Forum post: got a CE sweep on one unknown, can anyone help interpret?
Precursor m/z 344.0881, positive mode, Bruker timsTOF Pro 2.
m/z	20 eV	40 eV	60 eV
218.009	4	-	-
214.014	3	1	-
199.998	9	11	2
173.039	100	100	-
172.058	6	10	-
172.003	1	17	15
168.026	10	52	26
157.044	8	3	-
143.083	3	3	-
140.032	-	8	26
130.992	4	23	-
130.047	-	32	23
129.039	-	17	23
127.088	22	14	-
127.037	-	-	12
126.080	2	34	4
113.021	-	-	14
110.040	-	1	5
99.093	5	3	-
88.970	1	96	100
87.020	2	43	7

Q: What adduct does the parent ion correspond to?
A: [M+H]+
Q: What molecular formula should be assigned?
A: C14H15F2N3O3S
Q: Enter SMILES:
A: CC(C)c1noc(CS(=O)CC(=O)Nc2ccc(F)c(F)c2)n1
Q: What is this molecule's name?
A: N-(3,4-difluorophenyl)-2-{[3-(propan-2-yl)-1,2,4-oxadiazol-5-yl]methanesulfinyl}acetamide
